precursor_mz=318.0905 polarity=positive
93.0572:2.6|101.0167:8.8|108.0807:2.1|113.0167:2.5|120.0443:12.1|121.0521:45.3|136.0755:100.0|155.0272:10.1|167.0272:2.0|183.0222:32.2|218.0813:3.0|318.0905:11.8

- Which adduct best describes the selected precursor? [M+H]+
- Formula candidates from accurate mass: C15H15N3O3S (-0.6 ppm), C10H22Cl2N3O2P (+1.7 ppm), C9H21Cl2N5OS (-3.7 ppm), C12H16FN3O4S (-4.2 ppm); 31 CHNOPSFCl formulas within 5 ppm
- Formula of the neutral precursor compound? C15H15N3O3S
- Annotated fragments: 183.0222 C7H7N2O2S+; 155.0272 C6H7N2OS+; 136.0755 C8H10NO+; 121.0521 C7H7NO+; 120.0443 C7H6NO+; 101.0167 C3H5N2S+
- SMILES: COc1ccccc1N1CC(C(=O)Nc2nccs2)CC1=O
- Instrument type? Orbitrap ID-X
- Collision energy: stepped or merged NCE 15/20/60
